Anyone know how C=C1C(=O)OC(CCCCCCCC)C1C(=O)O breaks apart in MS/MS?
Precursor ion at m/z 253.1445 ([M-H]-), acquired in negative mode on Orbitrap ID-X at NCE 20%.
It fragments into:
57.0343 3
141.1285 3
163.1492 3
165.1648 5
209.1544 100
253.1440 24
